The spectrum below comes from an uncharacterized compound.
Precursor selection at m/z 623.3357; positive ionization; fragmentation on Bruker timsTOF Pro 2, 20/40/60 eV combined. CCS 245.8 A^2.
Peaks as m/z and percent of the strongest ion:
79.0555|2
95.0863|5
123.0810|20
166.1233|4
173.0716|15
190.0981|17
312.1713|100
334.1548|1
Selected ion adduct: [2M+H]+. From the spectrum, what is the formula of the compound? C18H21N3O2. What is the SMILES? O=C(NCCn1ncc2ccccc2c1=O)C1C2CCCCC21.
